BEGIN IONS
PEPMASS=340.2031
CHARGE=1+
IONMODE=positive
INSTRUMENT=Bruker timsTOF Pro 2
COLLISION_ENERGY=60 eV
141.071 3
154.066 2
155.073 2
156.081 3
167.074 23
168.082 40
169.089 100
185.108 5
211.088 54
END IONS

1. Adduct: [M+H]+
2. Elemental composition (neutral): C20H25N3O2
3. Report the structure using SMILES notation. O=C(NCCC1CCCCO1)NCc1ccc(-c2cccnc2)cc1
